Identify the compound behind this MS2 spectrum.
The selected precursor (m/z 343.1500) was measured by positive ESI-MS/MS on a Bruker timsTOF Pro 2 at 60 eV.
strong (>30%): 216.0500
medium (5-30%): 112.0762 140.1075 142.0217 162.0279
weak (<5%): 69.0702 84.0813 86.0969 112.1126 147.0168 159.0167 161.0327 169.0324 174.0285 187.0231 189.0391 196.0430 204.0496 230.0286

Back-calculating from [M+H]+, 343.1500 - 1.0073 yields a neutral mass of 342.1427 Da.
Elemental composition C14H17F3N6O (+3.3 ppm, RDBE 8), picked from 63 formulas within 10 ppm.
Annotated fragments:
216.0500 C7H5F3N5+, loss of C7H13NO
196.0430 C7H4F2N5+, loss of C7H14FNO
187.0231 C6H2F3N4+, loss of C8H16N2O
140.1075 C8H14NO+, loss of C6H4F3N5
112.0762 C6H10NO+, loss of C8H8F3N5
Q: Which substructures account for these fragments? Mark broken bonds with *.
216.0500 *CNc1cc(C(F)(F)F)nc2ncnn12
187.0231 *c1cc(C(F)(F)F)nc2ncnn12
140.1075 *CCC(=O)N1CCCCC1
112.0762 *C(=O)N1CCCCC1
Best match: O=C(CCNc1cc(C(F)(F)F)nc2ncnn12)N1CCCCC1 [C14H17F3N6O]
